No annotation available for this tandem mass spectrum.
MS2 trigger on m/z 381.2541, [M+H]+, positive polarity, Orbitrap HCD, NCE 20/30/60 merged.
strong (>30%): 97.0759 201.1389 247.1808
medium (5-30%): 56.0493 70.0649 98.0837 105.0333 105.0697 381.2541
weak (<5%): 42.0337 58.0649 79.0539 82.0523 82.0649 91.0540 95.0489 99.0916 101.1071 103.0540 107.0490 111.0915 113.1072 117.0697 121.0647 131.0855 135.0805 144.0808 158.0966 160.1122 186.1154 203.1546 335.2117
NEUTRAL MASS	380.2464
PRECURSOR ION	C24H33N2O2+
FRAGMENTS	247.1808 C15H23N2O+; 201.1389 C13H17N2+; 97.0759 C5H9N2+
FORMULA	C24H32N2O2
RDBE	10
NAME	Eprazinone
SMILES	CCOC(CN1CCN(CC(C)C(=O)c2ccccc2)CC1)c1ccccc1
